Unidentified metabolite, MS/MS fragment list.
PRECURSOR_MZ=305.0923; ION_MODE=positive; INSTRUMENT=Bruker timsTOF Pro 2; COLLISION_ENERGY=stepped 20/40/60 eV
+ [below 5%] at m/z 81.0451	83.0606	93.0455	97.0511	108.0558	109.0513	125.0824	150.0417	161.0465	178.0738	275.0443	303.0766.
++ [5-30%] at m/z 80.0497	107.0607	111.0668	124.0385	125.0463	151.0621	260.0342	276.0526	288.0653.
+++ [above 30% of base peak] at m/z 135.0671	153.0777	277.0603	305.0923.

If [M+H]+ is correct, the neutral compound is 305.0923 - 1.0073 = 304.0850 Da.
62 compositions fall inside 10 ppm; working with C13H13ClN6O (+3.6 ppm; RDBE 10).
Given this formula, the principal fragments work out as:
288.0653 C13H11ClN5O+, loss of ammonia (H3N)
277.0603 C11H10ClN6O+, loss of ethylene (C2H4)
276.0526 C11H9ClN6O+, loss of C2H5
260.0342 C11H7ClN5O+, loss of dimethylamine or ethylamine (C2H7N)
125.0824 C5H9N4+, loss of C8H5ClN2O
111.0668 C4H7N4+, loss of C9H7ClN2O
Annotated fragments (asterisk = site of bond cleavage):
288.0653 *c1[nH]nc(NCC)c1-c1nc(-c2cccc(Cl)c2)no1
277.0603 *Nc1n[nH]c(N)c1-c1nc(-c2cccc(Cl)c2)no1
276.0526 *Nc1n[nH]c(N)c1-c1nc(-c2cccc(Cl)c2)no1
260.0342 *c1n[nH]c(N)c1-c1nc(-c2cccc(Cl)c2)no1
The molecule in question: 4-[3-(3-chlorophenyl)-1,2,4-oxadiazol-5-yl]-N3-ethyl-1H-pyrazole-3,5-diamine (C13H13ClN6O), SMILES CCNc1n[nH]c(N)c1-c1nc(-c2cccc(Cl)c2)no1.
